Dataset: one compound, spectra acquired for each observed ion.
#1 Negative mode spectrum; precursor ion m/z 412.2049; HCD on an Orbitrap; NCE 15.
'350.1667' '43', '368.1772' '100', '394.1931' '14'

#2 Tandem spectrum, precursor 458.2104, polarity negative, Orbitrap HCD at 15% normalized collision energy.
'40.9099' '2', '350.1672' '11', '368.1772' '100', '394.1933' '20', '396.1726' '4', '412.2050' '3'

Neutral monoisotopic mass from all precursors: 413.2122 from 412.2049 as [M-H]-; 413.2122 from 458.2104 as [M+HCOO]-.
1. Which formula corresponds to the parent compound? C21H28BN3O5
2. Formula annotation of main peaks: from the [M+HCOO]- precursor, 396.1726 C20H23BN3O5-, 394.1933 C21H25BN3O4-, 368.1772 C19H23BN3O4-, 350.1672 C19H21BN3O3-
3. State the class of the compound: Carboxylic acids and derivatives / Amino acids, peptides, and analogues
4. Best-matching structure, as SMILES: CC(C)CC(NC(=O)C(NC(=O)c1cccc(-c2ccccc2)n1)C(C)O)B(O)O
5. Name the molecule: Delanzomib
